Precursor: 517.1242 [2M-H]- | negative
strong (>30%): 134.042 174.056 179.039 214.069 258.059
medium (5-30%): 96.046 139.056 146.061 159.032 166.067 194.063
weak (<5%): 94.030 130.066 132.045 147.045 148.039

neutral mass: 259.0656
formula: C11H11F2NO4
fragments: 214.069 C10H10F2NO2-; 179.039 C9H6FNO2-; 174.056 C10H8NO2-; 146.061 C9H8NO-; 134.042 C5H6F2NO-
smiles: C1(F)(F)CC1(C)C(=O)NCc1ccc(C(=O)O)o1
instrument: Bruker timsTOF Pro 2
collision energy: 40 eV
ccs: 210.7
